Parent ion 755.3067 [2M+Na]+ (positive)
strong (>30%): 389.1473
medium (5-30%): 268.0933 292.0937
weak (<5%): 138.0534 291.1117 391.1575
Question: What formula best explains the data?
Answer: C21H22N2O4
Question: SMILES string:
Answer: O=C(NC(CC(=O)NCC1(C(=O)O)CC1)c1ccccc1)c1ccccc1
Question: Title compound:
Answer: 1-{[3-phenyl-3-(phenylformamido)propanamido]methyl}cyclopropane-1-carboxylic acid
Question: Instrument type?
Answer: Bruker timsTOF Pro 2
Question: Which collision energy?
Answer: 60 eV
Question: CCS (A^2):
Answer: 275.8
